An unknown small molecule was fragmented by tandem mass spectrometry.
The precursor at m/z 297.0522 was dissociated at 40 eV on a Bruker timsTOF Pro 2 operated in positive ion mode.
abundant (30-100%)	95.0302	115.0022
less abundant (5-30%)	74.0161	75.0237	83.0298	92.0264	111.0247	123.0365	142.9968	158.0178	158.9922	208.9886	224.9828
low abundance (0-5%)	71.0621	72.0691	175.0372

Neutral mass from [M+H]+: 297.0522 - 1.0073 = 296.0449 Da.
formula_candidates=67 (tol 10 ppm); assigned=C10H11F3N2O3S; error=+2.3 ppm; rdbe=5
Fragment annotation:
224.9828 C7H4F3O3S+, loss of C3H8N2
208.9886 C7H4F3O2S+, loss of C3H8N2O
72.0691 C3H8N2+, loss of C7H4F3O3S
Fragment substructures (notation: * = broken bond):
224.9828 *S(=O)(=O)c1ccccc1OC(F)(F)F
72.0691 *NC1CNC1
ID: O=S(=O)(NC1CNC1)c1ccccc1OC(F)(F)F  FORMULA: C10H11F3N2O3S
